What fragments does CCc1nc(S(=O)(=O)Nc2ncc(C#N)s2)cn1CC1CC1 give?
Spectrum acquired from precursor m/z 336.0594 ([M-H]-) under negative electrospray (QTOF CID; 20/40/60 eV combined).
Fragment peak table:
strong (>30%): 90.010 122.990 336.059 [C13H14N5O2S2-]
medium (5-30%): 95.978 [C3N2S-]
Collision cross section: 249.6
